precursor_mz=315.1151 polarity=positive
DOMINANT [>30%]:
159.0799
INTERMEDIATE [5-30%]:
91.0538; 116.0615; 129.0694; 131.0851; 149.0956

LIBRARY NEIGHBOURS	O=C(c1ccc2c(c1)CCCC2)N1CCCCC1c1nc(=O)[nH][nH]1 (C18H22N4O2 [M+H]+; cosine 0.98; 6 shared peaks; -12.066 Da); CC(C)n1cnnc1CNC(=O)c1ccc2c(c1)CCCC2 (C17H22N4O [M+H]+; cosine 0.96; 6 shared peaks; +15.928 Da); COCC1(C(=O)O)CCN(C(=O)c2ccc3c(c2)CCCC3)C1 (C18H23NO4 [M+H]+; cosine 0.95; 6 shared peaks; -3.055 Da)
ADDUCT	[M+H]+
NEUTRAL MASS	314.1089
FORMULA	C17H18N2O2S
SMILES	CC(=O)c1sc(NC(=O)c2ccc3c(c2)CCCC3)nc1C
INSTRUMENT	Orbitrap ID-X
COLLISION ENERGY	60% (normalized)
